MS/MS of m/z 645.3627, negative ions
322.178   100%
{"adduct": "[2M-H]-", "formula": "C16H25N3O4", "instrument": "Bruker timsTOF Pro 2", "collision_energy": "20 eV", "ccs": "253.9"}
